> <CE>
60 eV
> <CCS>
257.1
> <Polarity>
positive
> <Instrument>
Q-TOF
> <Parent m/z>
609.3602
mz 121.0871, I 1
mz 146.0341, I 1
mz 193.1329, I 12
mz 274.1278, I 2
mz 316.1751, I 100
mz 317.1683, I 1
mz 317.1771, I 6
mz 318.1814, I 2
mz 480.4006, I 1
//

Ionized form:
[2M+Na]+
Formula:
C14H23N5O2
Identify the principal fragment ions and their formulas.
316.1751 C14H23N5NaO2+, 193.1329 C11H17N2O+
Which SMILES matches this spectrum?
Cc1n[nH]c(CC(=O)N2CC(N3CCOCC3)CC2C)n1
